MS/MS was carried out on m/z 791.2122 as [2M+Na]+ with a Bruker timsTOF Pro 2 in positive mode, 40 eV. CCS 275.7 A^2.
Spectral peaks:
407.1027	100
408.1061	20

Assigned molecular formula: C18H19F3N2O2S.
